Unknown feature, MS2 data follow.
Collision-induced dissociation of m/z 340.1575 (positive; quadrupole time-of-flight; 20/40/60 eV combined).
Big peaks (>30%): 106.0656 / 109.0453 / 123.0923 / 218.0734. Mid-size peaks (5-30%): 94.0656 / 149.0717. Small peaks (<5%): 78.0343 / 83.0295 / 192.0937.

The [M+H]+ assignment implies a neutral mass of 340.1575 - 1.0073 = 339.1502 Da.
Mass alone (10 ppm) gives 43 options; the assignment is C18H18FN5O, error +2.0 ppm, RDBE 12.
Top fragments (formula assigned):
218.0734 C11H9FN3O+, loss of C7H10N2
192.0937 C10H11FN3+, loss of C8H8N2O
149.0717 C8H9N2O+, loss of C10H10FN3
109.0453 C7H6F+, loss of C11H13N5O; fluorobenzyl
106.0656 C7H8N+, loss of C11H11FN4O
94.0656 C6H8N+, loss of C12H11FN4O
78.0343 C5H4N+, loss of C13H15FN4O
Substructure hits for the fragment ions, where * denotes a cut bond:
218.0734 *C(=O)Nc1ccnn1Cc1ccccc1F
192.0937 *Nc1ccnn1Cc1ccccc1F
149.0717 *C(=O)NCCc1ccccn1
109.0453 *Cc1ccccc1F
Identified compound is 3-{1-[(2-fluorophenyl)methyl]-1H-pyrazol-5-yl}-1-[2-(pyridin-2-yl)ethyl]urea; C18H18FN5O; c1(F)ccccc1Cn1nccc1NC(=O)NCCc1ccccn1
